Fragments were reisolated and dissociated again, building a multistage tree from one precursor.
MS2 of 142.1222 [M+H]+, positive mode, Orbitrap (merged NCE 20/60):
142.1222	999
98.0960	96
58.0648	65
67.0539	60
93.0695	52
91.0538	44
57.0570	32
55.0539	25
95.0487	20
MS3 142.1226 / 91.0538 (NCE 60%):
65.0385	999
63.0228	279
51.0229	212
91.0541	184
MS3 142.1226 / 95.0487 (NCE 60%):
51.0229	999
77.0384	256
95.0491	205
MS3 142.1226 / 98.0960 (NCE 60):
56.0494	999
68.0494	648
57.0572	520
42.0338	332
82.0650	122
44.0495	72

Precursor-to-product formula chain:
C8H16NO+, minus CH9NO gives C7H7+
C8H16NO+, minus C2H9N gives C6H7O+
C8H16NO+, minus C2H4O gives C6H12N+
{"formula": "C8H15NO", "smiles": "CN1C2CCC1CC(O)C2", "name": "Tropine", "main_family": "Solanaceae"}
